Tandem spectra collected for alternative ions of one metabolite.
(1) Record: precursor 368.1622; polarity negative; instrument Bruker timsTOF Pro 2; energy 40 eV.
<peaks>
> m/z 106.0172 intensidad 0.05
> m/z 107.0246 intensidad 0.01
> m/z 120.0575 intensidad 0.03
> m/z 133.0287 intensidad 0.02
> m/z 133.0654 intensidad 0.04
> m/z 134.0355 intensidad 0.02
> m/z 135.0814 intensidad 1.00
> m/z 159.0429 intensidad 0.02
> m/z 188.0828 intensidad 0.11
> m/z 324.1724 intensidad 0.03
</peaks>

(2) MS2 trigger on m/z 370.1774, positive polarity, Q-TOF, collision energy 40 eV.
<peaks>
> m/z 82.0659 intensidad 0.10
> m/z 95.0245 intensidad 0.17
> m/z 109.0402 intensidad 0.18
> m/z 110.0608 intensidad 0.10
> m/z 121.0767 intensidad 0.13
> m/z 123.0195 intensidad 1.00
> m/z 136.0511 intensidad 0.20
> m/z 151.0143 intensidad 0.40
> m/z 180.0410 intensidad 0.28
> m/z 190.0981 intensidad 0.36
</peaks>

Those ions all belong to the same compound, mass 369.1695 from 368.1622 as [M-H]-; 369.1701 from 370.1774 as [M+H]+.
1. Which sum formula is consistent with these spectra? C20H23N3O4
2. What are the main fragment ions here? from the [M+H]+ precursor, 190.0981 C10H12N3O+; 180.0410 C7H6N3O3+; 151.0143 C6H3N2O3+; 136.0511 C6H6N3O+; 123.0195 C5H3N2O2+
3. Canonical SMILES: c1(C(C)C)ccc(OC2CCN(C(=O)c3cnc(C(=O)O)cn3)CC2)cc1
4. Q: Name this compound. 5-{4-[4-(propan-2-yl)phenoxy]piperidine-1-carbonyl}pyrazine-2-carboxylic acid
